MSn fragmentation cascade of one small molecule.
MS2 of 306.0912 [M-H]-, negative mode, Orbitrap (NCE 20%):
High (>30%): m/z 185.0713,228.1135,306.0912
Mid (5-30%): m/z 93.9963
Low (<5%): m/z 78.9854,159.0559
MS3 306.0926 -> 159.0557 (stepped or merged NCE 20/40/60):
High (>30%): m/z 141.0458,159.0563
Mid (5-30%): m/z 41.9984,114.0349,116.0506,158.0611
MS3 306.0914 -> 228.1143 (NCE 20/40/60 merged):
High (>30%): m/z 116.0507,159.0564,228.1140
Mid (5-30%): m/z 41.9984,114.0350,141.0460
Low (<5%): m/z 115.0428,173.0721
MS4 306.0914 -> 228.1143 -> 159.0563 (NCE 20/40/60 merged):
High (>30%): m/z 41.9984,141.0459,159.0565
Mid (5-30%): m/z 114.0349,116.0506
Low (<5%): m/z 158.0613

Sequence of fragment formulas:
C14H16N3O3S- -(C5H9NO2S)-> C9H7N2O-
C14H16N3O3S- -(CH2O2S)-> C13H14N3O- -(C4H7N)-> C9H7N2O-
formula: C14H17N3O3S
smiles: CS(=O)(=O)N1CCN(C(=O)c2cccc3cc[nH]c23)CC1
